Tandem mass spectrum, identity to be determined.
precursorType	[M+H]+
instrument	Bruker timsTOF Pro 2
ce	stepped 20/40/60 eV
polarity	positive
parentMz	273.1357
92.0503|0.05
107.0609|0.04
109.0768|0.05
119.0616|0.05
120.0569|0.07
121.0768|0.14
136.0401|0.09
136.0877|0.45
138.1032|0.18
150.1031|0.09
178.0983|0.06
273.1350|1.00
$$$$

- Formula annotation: C14H16N4O2
- Deduced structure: CC1CN(C(=O)COc2cccnc2)Cc2c[nH]nc21
